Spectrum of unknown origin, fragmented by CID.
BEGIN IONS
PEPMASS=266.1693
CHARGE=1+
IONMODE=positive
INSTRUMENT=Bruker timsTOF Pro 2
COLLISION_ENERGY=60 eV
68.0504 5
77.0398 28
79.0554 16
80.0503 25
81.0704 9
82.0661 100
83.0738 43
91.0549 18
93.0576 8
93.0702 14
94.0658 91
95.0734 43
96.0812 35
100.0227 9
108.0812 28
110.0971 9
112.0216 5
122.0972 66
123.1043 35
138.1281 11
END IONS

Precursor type [M+H]+; M(neutral) = 266.1693 - 1.0073 = 265.1620 Da.
10 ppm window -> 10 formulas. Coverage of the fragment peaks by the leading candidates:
C11H24FN3OS -1.5 ppm, 62%
C14H23N3S +2.8 ppm, 100%
C11H21F2N3O2 +6.9 ppm, 61%
C16H21F2N -8.2 ppm, 98%
C16H24ClN +8.7 ppm, 98%
Checked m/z 100.0227 again - fits C4H6NS+ under C14H23N3S, nothing fits under C16H21F2N.
The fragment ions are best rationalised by C14H23N3S (delta +2.8 ppm, RDBE 5).
What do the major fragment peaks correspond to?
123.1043 C8H13N+, loss of C6H11N2S
122.0972 C8H12N+, loss of C6H12N2S
108.0812 C7H10N+, loss of C7H14N2S
96.0812 C6H10N+, loss of C8H14N2S
95.0734 C6H9N+, loss of C8H15N2S
94.0658 C6H8N+, loss of C8H16N2S
83.0738 C5H9N+, loss of C9H15N2S
82.0661 C5H8N+, loss of C9H16N2S
77.0398 C6H5+, loss of C8H19N3S
Annotation: Cc1csc(CNC2C3CCCNC3C2(C)C)n1, C14H23N3S
Can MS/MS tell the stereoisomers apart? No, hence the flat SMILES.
